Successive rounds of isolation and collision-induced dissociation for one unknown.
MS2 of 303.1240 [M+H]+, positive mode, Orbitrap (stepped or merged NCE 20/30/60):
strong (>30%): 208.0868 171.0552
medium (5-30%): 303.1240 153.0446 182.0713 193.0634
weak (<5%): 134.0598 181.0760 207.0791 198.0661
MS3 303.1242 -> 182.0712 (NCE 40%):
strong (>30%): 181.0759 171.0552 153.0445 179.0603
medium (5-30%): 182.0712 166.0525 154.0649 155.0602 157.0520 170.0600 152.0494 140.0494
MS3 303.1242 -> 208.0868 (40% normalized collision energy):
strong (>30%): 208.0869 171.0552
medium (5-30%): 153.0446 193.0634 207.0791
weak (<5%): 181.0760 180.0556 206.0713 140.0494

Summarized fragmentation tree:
C18H15N4O+ -(C7H7NO)-> C11H8N3+
C18H15N4O+ -(C5H5NO)-> C13H10N3+
Q: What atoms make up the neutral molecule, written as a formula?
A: C18H14N4O
Q: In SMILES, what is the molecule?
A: N#Cc1cc(N2CC(Oc3ccncc3)C2)nc2ccccc12
Q: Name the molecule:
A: 2-[3-(pyridin-4-yloxy)azetidin-1-yl]quinoline-4-carbonitrile
